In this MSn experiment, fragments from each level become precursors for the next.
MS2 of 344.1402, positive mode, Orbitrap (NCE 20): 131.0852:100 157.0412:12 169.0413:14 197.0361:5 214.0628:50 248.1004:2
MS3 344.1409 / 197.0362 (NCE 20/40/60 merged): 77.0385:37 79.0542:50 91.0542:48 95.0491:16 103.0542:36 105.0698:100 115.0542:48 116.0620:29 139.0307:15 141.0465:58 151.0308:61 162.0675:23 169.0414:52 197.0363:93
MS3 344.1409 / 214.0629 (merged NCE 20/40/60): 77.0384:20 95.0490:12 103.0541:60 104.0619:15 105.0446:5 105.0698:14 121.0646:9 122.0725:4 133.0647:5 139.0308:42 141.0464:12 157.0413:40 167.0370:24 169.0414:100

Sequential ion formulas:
C20H23ClNO2+, minus C10H13N gives C10H10ClO2+
C20H23ClNO2+, minus C10H10 gives C10H13ClNO2+
{"adduct": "[M+H]+", "formula": "C20H22ClNO2", "smiles": "Cc1cc(OCC(=O)NC2CCCc3ccccc32)cc(C)c1Cl"}
